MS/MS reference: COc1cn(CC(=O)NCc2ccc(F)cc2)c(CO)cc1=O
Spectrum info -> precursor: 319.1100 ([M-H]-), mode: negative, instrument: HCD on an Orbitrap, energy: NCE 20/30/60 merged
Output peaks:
idx	m/z	RA
1	289.0983	1.00
2	138.0553	0.74
3	319.1089	0.55
4	124.0398	0.28
5	96.0454	0.26
6	122.0246	0.18
7	109.0169	0.16
8	123.0325	0.16
9	139.0276	0.14
10	106.0295	0.11
11	154.0503	0.08
12	94.0298	0.08
13	120.0248	0.07
14	194.0448	0.06
15	78.0347	0.06
16	168.0657	0.05
